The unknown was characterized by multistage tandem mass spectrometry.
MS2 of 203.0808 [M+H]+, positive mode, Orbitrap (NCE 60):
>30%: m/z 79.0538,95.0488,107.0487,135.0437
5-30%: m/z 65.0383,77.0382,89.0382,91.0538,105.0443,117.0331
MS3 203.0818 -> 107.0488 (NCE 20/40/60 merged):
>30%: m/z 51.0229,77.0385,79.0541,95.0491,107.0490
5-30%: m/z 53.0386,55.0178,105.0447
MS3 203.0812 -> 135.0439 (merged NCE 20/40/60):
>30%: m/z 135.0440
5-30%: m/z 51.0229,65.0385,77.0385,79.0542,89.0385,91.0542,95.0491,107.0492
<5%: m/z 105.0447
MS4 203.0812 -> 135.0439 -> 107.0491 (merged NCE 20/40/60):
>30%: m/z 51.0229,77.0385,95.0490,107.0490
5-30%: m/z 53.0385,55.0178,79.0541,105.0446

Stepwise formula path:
C11H11N2O2+ -(C4H4N2O)-> C7H7O+
C11H11N2O2+ -(C3H4N2)-> C8H7O2+ -(CO)-> C7H7O+
1. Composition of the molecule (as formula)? C11H10N2O2
2. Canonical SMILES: O=C(O)c1cccc(Cn2cccn2)c1
